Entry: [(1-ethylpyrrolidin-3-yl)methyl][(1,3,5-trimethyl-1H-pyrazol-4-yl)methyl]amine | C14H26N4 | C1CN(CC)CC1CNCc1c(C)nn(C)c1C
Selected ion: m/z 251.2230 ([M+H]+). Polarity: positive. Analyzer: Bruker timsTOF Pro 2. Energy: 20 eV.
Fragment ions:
+++ >30%:
123.092
++ 5-30%:
124.089,126.088
+ <5%:
111.092,111.102,125.096,173.135
CCS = 156.9
